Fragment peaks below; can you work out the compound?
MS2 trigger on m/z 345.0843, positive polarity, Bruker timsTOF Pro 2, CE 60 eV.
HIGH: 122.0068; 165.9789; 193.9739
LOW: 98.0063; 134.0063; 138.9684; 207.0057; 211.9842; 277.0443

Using [M+H]+, the arithmetic 345.0843 - 1.0073 gives 344.0770 Da for M.
Elemental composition C16H16N4OS2 (+1.4 ppm, RDBE 11), picked from 107 formulas within 10 ppm.
Subformula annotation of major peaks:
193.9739 C8H4NOS2+, loss of C8H13N3
165.9789 C7H4NS2+, loss of C9H13N3O
Output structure O=C(c1csc(-c2cccs2)n1)N1CCCC1Cn1cccn1, formula C16H16N4OS2.
